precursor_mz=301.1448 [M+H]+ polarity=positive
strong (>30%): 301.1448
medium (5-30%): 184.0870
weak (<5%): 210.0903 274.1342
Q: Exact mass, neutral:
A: 300.1375
Q: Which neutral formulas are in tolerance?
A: C19H16N4 (+0.1 ppm), C12H22F2O6 (-3.1 ppm), C10H22ClFN4O3 (+3.6 ppm); 18 CHNOPSFCl formulas within 5 ppm
Q: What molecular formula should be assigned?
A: C19H16N4
Q: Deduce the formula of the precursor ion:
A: C19H17N4+
Q: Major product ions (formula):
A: 210.0903 C12H10N4+
Q: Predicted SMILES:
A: c1ccc(CNc2c(-c3ccccc3)nc3ncccn23)cc1
Q: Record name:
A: N-benzyl-2-phenylimidazo[1,2-a]pyrimidin-3-amine
Q: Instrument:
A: Orbitrap ID-X
Q: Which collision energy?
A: NCE 15%
